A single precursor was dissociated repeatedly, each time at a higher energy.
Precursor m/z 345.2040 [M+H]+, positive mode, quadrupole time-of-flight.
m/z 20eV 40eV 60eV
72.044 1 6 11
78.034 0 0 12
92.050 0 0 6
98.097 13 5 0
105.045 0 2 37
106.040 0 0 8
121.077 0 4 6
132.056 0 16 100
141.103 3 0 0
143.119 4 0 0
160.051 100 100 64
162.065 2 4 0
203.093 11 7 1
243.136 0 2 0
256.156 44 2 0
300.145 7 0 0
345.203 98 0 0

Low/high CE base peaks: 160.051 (C8H6N3O+) / 132.056 (C7H6N3+).
Key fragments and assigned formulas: 256.156 C14H18N5+; 203.093 C10H11N4O+; 160.051 C8H6N3O+; 132.056 C7H6N3+; 98.097 C6H12N+; 78.034 C5H4N+; 72.044 C3H6NO+
Which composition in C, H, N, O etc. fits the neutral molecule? C17H24N6O2
Identify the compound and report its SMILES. c12cc(C(=O)N3CCN(C(=O)N(C)C)CC3(C)C)cnc1n[nH]c2C
